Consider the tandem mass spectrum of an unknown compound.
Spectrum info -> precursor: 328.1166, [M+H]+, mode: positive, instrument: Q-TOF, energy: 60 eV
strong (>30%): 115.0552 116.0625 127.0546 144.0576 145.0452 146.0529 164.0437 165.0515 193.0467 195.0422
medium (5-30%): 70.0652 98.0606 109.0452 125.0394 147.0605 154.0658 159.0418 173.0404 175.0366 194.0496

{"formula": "C16H16F3NO3", "smiles": "O=C(O)C1CCN(C(=O)C2CC2c2ccccc2C(F)(F)F)C1"}
